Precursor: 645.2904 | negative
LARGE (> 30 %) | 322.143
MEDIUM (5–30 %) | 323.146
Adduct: [2M-H]-
Formula: C16H17N7O
Fragments: 322.143 C16H16N7O-
Instrument: Bruker timsTOF Pro 2
Collision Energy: 20 eV
Ccs: 244.2
